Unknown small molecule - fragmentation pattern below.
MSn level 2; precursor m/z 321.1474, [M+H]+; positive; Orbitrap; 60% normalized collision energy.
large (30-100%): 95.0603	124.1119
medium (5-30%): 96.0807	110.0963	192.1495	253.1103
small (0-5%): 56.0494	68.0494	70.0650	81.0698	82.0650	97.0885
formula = C16H21ClN4O
smiles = Clc1cnccc1OCC1CCN(CCn2cccn2)CC1
